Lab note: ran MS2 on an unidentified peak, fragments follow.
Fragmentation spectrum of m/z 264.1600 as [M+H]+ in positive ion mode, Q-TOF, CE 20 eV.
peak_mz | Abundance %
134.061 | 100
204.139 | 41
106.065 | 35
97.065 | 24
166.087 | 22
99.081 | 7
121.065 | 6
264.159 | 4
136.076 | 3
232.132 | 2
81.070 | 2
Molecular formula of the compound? C15H21NO3. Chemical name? 2-methoxy-N-(4-methyloxan-4-yl)-2-phenylacetamide. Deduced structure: COC(C(=O)NC1(C)CCOCC1)c1ccccc1.
